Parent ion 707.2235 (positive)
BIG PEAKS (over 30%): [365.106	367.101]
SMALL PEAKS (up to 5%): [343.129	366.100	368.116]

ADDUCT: [2M+Na]+
FORMULA: C16H23ClN2O2S
FRAGMENTS: 365.106 C16H23ClN2NaO2S+
INSTRUMENT: Bruker timsTOF Pro 2
COLLISION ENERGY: 20/40/60 eV combined
